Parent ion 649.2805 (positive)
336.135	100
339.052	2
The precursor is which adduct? [2M+Na]+. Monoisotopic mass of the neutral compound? 313.1460. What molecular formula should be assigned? C14H23N3O3S. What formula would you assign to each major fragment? 336.135 C14H23N3NaO3S+. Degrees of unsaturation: 5. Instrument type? Bruker timsTOF Pro 2. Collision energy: 20 eV. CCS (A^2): 239.3.
